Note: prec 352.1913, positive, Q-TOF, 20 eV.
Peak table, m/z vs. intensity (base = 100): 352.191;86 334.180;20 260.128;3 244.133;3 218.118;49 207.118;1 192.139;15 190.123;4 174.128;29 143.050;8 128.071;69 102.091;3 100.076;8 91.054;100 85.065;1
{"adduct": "[M+H]+", "formula": "C22H25NO3", "smiles": "O=C(N1CCC(COCc2ccccc2)C1)C1(O)Cc2ccccc2C1"}
